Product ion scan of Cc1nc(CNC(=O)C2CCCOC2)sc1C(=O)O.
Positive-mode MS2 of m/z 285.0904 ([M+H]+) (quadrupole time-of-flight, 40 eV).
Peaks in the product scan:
67.055/13%,
83.061/7%,
84.045/2%,
85.012/2%,
85.066/23%,
100.022/5%,
110.006/2%,
127.033/3%,
128.017/4%,
144.012/3%,
156.012/100%,
173.038/5%
Collision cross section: 165.1
